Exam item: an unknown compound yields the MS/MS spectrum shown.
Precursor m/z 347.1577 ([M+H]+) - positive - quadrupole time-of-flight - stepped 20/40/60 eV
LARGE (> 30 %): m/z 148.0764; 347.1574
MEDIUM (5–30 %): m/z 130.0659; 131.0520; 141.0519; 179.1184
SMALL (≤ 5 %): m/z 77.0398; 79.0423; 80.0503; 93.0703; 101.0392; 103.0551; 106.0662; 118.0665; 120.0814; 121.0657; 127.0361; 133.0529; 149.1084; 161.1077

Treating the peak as [M+H]+ leaves a neutral of 347.1577 - 1.0073 = 346.1504 Da.
Note: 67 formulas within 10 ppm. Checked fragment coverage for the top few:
C16H21F3N2O3 0.0 ppm, 100%
C12H20F2N8S +1.3 ppm, 100%
C11H19FN8O4 -2.6 ppm, 100%
C19H20F2N2O2 +3.3 ppm, 100%
Fragment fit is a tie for C19H20F2N2O2 and C16H21F3N2O3. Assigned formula C19H20F2N2O2 (+3.3 ppm, RDBE 10).
My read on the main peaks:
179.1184 C10H15N2O+, loss of C9H6F2O
161.1077 C10H13N2+, loss of C9H8F2O2
141.0519 C8H7F2+, loss of C11H14N2O2
The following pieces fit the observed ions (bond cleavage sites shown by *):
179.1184 *N(C)C1CCOC1c1cccnc1
141.0519 *CCc1cccc(F)c1F
The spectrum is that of 3-(2,3-difluorophenyl)-N-methyl-N-[(2R,3S)-2-(pyridin-3-yl)oxolan-3-yl]propanamide, C19H20F2N2O2, SMILES CN(C(=O)CCc1cccc(F)c1F)C1CCOC1c1cccnc1.
